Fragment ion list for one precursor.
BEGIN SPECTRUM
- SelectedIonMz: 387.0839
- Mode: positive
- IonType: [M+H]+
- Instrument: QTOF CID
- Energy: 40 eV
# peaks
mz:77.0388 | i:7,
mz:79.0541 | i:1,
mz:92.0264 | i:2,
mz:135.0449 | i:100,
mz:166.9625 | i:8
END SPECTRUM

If [M+H]+ is correct, the neutral compound is 387.0839 - 1.0073 = 386.0766 Da.
Of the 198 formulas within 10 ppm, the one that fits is C19H18N2O3S2 (+1.9 ppm, RDBE 12).
How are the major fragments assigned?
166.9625 C7H3OS2+, loss of C12H16N2O2
135.0449 C8H7O2+, loss of C11H12N2OS2; methylenedioxybenzyl or methoxybenzoyl
77.0388 C6H5+, loss of C13H14N2O3S2; phenyl
Best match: COc1ccccc1C(=O)N1CCN(C(=O)c2cc3sccc3s2)CC1 [C19H18N2O3S2]
